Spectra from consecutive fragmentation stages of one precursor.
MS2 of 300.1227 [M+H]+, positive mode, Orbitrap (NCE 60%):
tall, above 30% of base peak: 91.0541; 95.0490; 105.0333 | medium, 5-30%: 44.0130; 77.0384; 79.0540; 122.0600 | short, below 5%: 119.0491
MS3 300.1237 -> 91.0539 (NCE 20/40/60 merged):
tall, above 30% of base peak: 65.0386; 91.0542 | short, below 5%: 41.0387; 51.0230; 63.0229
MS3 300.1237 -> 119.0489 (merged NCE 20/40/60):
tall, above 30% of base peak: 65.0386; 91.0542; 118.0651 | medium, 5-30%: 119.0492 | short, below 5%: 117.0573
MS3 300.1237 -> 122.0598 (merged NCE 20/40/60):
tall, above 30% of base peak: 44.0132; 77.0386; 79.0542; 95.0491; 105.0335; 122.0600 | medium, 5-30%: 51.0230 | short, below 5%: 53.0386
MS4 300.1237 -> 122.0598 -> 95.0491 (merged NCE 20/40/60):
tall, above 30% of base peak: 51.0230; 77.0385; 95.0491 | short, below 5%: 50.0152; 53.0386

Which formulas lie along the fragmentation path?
C17H18NO4+ -(C10H11NO4)-> C7H7+
C17H18NO4+ -(C9H11NO3)-> C8H7O+
C17H18NO4+ -(C10H10O3)-> C7H8NO+ -(CHN)-> C6H7O+
Formula	C17H17NO4
Class	Benzene and substituted derivatives / Benzoic acids and derivatives
Smiles	COC(=O)C(O)C(NC(=O)c1ccccc1)c1ccccc1
